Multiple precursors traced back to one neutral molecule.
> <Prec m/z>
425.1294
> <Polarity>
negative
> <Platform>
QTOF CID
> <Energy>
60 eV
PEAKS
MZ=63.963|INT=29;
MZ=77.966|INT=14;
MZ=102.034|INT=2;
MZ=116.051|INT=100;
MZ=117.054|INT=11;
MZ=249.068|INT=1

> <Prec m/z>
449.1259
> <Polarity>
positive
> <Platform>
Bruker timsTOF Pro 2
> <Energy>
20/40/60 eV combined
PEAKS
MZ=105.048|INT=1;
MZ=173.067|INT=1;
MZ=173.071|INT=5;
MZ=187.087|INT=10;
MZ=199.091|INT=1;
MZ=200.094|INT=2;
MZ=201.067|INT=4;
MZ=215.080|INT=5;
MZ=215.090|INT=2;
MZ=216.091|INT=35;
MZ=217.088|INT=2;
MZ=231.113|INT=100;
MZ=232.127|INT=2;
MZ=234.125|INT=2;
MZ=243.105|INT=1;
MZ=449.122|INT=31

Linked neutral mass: 426.1367 from 425.1294 as [M-H]-; 426.1367 from 449.1259 as [M+Na]+
1. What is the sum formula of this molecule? C21H22N4O4S
2. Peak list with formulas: from the [M+Na]+ precursor, 231.113 C13H15N2O2+
3. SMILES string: COc1cc(OC)cc(C(NS(=O)(=O)Cc2ccc(C#N)cc2)c2nccn2C)c1
4. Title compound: 1-(4-cyanophenyl)-N-[(3,5-dimethoxyphenyl)(1-methyl-1H-imidazol-2-yl)methyl]methanesulfonamide
